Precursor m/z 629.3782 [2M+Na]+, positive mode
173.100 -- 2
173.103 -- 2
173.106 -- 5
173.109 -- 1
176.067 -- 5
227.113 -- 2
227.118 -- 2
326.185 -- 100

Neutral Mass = 303.1947
Formula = C17H25N3O2
Smiles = CC1CC1C(=O)NCCC(=O)N(Cc1ccccn1)C(C)C
Instrument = Bruker timsTOF Pro 2
Collision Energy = 60 eV
Ccs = 242.5
